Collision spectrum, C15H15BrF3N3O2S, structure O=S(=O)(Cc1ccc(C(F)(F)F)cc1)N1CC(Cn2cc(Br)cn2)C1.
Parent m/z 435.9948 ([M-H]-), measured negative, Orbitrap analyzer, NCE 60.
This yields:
mass/charge & Height [%] & assignment \\
63.9618 & 20 & O2S- \\
64.9696 & 5 & HO2S- \\
77.9648 & 5 &  \\
78.9182 & 4 & Br- \\
144.9398 & 23 &  \\
159.0417 & 100 &  \\
166.0462 & 5 &  \\
